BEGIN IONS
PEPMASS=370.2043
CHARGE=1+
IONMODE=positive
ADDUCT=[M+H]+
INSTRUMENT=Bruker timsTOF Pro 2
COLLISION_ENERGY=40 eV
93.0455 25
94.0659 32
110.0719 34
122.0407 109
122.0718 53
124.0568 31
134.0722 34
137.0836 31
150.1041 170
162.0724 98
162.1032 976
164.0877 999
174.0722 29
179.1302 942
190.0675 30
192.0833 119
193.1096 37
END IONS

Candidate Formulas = C11H27N7O7 (-0.5 ppm), C19H31NO4S (-1.0 ppm), C20H24FN5O (+1.4 ppm), C23H23N5 (+4.5 ppm), C16H33Cl2N3O2 (+5.5 ppm); 42 CHNOPSFCl formulas within 10 ppm
Formula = C20H24FN5O
Fragments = 193.1096 C9H13N4O+, 192.0833 C11H11FNO+, 190.0675 C11H9FNO+, 164.0877 C10H11FN+, 162.0724 C10H9FN+, 124.0568 C7H7FN+, 122.0718 C6H8N3+, 122.0407 C7H5FN+
Rdbe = 11
Groups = amide; aniline nitrogen; benzene ring; pyrrolidine; aryl fluoride
Smiles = O=C(NCc1nnc(C2CC2)n1C1CC1)C1CCN(c2ccccc2F)C1
Name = N-[(4,5-dicyclopropyl-4H-1,2,4-triazol-3-yl)methyl]-1-(2-fluorophenyl)pyrrolidine-3-carboxamide
